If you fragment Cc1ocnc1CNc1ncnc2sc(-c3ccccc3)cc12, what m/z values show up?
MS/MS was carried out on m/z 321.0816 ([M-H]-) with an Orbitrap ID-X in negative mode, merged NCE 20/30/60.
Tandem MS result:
41.998 (2)
57.975 (2)
167.061 (6)
172.022 (6)
198.025 (3)
226.044 (100) (C12H8N3S-)
293.087 (4) (C16H13N4S-)
321.081 (16) (C17H13N4OS-)
